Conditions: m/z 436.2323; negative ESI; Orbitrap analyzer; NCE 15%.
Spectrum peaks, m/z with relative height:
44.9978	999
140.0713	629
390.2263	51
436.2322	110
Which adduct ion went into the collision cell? [M+HCOO]-
Formula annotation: C22H33NO5
Product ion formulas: 390.2263 C22H32NO5-; 140.0713 C7H10NO2-; 44.9978 CHO2-
Which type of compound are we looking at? Naphthofurans
Tentative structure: CC(=O)NC(C(=O)OC1CCC(C)(C)C2CC=C3C(=O)OCC3C12C)C(C)C
What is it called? Berkedrimane A
Organisms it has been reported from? Penicillium solitum
